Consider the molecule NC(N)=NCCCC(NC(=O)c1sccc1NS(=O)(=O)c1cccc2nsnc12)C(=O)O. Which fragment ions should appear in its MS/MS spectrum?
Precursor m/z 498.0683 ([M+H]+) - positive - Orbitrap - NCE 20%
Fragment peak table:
INTENSE [above 30% of base peak] at m/z 175.1190 [C6H15N4O2+],498.0676 [C17H20N7O5S3+].
MODERATE [5-30%] at m/z 158.0923 [C6H12N3O2+],201.0982 [C7H13N4O3+],323.9568 [C11H6N3O3S3+].
FAINT [below 5%] at m/z 87.0788 [C3H9N3+],112.0868 [C5H10N3+],113.0708 [C5H9N2O+].
